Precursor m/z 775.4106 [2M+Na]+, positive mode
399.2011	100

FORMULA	C19H28N4O4
INSTRUMENT	Bruker timsTOF Pro 2
COLLISION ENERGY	20/40/60 eV combined
CCS	272.2
